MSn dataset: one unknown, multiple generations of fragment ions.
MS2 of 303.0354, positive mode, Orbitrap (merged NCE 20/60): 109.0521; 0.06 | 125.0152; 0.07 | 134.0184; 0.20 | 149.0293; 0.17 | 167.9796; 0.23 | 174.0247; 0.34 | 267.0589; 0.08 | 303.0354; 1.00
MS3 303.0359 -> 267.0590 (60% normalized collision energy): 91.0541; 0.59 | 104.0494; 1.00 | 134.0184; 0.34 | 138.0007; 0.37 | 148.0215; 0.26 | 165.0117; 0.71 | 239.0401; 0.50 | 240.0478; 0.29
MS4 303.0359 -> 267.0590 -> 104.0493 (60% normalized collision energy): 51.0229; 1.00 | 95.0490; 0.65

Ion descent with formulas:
C15H12ClN2OS+ -(ClH)-> C15H11N2OS+
- What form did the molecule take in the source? [M+H]+
- State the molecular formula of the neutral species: C15H11ClN2OS
- Suggested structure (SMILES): c1cc(-c2csc(Nc3ccc(O)cc3)n2)ccc1Cl
- Exam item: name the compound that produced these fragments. SKI II
